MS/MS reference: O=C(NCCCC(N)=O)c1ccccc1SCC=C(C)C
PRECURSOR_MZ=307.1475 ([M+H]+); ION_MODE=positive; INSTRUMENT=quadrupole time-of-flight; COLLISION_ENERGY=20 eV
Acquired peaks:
1) 86.0596 <100>
2) 205.0693 <65>
3) 163.0560 <60>
4) 187.0575 <45>
5) 163.0241 <43>
